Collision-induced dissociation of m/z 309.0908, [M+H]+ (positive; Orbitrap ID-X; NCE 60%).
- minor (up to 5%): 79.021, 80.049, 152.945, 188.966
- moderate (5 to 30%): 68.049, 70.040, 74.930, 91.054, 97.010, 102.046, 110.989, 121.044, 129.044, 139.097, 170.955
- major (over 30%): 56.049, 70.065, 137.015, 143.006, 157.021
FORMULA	C14H14ClFN4O
SMILES	O=C(CCc1c(F)cccc1Cl)N1CC(n2ccnn2)C1
